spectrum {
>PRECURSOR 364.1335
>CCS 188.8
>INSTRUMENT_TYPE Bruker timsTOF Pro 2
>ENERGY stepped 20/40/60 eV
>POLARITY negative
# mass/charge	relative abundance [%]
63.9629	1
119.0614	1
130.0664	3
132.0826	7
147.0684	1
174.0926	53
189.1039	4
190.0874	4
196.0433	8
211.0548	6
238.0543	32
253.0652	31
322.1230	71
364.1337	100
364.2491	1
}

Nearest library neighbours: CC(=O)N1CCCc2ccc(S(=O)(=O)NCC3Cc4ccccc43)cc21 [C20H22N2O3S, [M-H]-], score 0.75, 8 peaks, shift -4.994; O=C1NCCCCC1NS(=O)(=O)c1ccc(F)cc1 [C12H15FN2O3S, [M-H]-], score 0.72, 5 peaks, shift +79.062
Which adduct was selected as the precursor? [M-H]-
Formula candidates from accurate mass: C17H23N3O4S (-0.4 ppm), C16H25ClFNO5 (+0.7 ppm), C16H21FN5O2P (-2.5 ppm), C10H23F3N5O4P (-8.8 ppm); 80 CHNOPSFCl formulas within 10 ppm
Molecular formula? C17H23N3O4S
Precursor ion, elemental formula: C17H22N3O4S-
What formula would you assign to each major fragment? 322.1230 C15H20N3O3S-, 253.0652 C11H13N2O3S-, 238.0543 C11H12NO3S-, 196.0433 C9H10NO2S-, 174.0926 C11H12NO-
Molecular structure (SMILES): CC(=O)N1CCCc2cc(S(=O)(=O)NC3CCCCNC3=O)ccc21
